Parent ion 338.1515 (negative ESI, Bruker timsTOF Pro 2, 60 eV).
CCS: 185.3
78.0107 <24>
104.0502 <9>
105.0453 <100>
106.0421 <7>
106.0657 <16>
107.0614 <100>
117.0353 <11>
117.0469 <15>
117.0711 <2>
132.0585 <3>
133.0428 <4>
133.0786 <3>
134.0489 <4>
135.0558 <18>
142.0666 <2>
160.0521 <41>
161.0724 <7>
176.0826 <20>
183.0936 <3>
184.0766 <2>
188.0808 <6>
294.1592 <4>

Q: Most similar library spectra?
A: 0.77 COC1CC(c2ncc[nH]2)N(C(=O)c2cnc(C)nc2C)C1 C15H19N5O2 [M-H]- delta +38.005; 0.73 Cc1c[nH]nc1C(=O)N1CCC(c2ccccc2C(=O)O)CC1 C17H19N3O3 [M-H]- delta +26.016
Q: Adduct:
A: [M-H]-
Q: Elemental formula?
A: C19H21N3O3
Q: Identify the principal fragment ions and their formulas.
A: 160.0521 C8H6N3O-, 107.0614 C6H7N2-, 105.0453 C6H5N2-
Q: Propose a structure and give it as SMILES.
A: O=C(O)c1ccccc1C1CCN(C(=O)c2n[nH]c3c2CCC3)CC1
Q: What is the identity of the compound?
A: 2-(1-{1H,4H,5H,6H-cyclopenta[c]pyrazole-3-carbonyl}piperidin-4-yl)benzoic acid
